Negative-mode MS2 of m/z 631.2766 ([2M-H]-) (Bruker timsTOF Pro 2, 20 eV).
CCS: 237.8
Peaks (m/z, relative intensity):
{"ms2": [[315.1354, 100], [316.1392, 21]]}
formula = C17H20N2O4
fragments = 315.1354 C17H19N2O4-
rdbe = 9
